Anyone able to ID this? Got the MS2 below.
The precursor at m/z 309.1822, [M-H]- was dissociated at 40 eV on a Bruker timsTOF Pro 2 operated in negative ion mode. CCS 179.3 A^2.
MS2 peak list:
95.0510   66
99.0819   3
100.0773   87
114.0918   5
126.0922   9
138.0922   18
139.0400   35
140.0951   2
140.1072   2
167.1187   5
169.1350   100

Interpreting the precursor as [M-H]- gives M = 309.1822 + 1.0073, i.e. 310.1895 Da.
Formula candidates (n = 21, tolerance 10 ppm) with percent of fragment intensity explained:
C16H26N2O4 +0.7 ppm, 100%
C14H28F2N2OS +1.4 ppm, 100%
C9H26N8O2S -1.5 ppm, 100%
C12H22N8O2 +9.4 ppm, 100%
Peak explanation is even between C16H26N2O4 and C12H22N8O2. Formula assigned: C16H26N2O4 (+0.7 ppm, RDBE 5).
Fragment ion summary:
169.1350 C9H17N2O-, loss of C7H8O3
139.0400 C7H7O3-, loss of C9H18N2O
138.0922 C8H12NO-, loss of C8H13NO3
100.0773 C5H10NO-, loss of C11H15NO3
95.0510 C6H7O-, loss of C10H18N2O3
Fragmentation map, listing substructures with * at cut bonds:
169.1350 *N1CCN(C(=O)C(C)(C)C)CC1
139.0400 *C(=O)CC1(CC(=O)O)CC1
100.0773 *N(*)C(=O)C(C)(C)C
Everything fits CC(C)(C)C(=O)N1CCN(C(=O)CC2(CC(=O)O)CC2)CC1, a C16H26N2O4 molecule.
